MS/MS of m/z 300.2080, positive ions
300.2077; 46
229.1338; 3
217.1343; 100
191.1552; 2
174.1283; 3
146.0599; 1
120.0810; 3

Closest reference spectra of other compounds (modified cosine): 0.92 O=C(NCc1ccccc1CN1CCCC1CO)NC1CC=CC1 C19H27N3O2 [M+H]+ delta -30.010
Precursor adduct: [M+H]+
Best-fit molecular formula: C18H25N3O
Which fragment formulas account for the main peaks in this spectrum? 217.1343 C13H17N2O+; 120.0810 C8H10N+
Which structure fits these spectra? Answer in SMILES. O=C(NCc1ccccc1CN1CCCC1)NC1CC=CC1
MS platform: Bruker timsTOF Pro 2
Which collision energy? 20 eV
Collision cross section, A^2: 172.5
